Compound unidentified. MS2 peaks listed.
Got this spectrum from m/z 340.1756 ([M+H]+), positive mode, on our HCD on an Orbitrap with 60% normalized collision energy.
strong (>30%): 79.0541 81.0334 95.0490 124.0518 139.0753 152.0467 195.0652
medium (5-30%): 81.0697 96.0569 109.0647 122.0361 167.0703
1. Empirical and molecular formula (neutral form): C17H25NO6
2. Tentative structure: COC(=O)C(CC(C)C)NC(=O)c1cc(OC)c(OC)c(OC)c1
